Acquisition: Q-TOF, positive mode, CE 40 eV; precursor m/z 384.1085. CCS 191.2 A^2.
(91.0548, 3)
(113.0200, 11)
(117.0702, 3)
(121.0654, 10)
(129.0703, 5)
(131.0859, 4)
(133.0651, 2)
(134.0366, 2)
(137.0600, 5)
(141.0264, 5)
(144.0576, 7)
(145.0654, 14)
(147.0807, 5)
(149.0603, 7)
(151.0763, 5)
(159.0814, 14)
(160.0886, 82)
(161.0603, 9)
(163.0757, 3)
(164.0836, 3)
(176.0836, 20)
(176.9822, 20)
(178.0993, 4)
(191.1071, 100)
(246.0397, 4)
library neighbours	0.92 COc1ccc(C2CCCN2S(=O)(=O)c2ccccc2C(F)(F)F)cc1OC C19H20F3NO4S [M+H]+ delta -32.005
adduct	[M+H]+
formula	C18H19F2NO4S
fragments	191.1071 C12H15O2+, 176.9822 C6H3F2O2S+, 160.0886 C11H12O+
smiles	c1cc(F)c(F)cc1S(=O)(=O)N1CCCC1c1ccc(OC)c(OC)c1
